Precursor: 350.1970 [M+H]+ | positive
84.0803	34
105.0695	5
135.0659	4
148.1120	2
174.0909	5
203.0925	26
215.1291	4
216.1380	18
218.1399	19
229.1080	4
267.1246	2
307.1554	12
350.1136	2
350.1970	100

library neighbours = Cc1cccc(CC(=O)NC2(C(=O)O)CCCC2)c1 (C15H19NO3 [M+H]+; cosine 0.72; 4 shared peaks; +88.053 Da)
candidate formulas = C20H23N5O (-1.5 ppm), C12H25ClFN9 (-2.4 ppm), C17H32FNOS2 (-3.5 ppm), C14H28ClN5O3 (+4.7 ppm), C17H24FN5O2 (-4.8 ppm); 14 CHNOPSFCl formulas within 5 ppm
formula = C20H23N5O
fragments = 307.1554 C18H19N4O+; 218.1399 C11H16N5+; 216.1380 C14H18NO+; 174.0909 C11H12NO+; 84.0803 C5H10N+
name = 2-PHENYL-1-[4-({[1,2,4]TRIAZOLO[1,5-A]PYRIDIN-8-YL}AMINO)PIPERIDIN-1-YL]PROPAN-1-ONE
smiles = CC(C(=O)N1CCC(Nc2cccn3ncnc23)CC1)c1ccccc1
instrument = Orbitrap ID-X
collision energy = NCE 20
